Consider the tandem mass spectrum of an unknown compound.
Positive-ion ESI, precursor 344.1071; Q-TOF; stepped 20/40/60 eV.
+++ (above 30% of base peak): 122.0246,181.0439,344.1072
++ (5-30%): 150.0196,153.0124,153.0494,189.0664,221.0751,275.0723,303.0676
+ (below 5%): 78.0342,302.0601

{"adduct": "[M+H]+", "formula": "C17H17N3O3S", "smiles": "C=CCN(C(=O)c1ccc(C(=O)O)cn1)c1nc2c(s1)CCCC2"}
